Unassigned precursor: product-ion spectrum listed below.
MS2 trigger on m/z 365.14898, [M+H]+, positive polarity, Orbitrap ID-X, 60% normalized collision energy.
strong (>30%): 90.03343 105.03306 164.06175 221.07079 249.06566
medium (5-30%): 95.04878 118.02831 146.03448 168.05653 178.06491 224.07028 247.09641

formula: C21H20N2O4
groups: ester, ketone, benzene ring
smiles: CC(C)(C)C(=O)COC(=O)c1cccc(-c2nnc(-c3ccccc3)o2)c1
